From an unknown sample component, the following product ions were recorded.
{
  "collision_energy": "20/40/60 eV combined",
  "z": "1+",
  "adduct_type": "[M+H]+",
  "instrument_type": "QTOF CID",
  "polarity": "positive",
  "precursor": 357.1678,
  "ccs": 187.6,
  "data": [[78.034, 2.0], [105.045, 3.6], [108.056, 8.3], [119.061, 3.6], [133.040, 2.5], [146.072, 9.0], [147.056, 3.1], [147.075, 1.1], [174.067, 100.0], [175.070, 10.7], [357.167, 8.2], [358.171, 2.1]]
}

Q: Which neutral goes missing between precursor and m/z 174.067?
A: C8H13N3O2
Q: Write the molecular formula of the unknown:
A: C17H20N6O3
Q: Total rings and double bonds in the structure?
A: 11
Q: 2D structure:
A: Cc1cc2ncc(C(=O)N3CC(C)OC(c4nc(C)no4)C3)c(C)n2n1
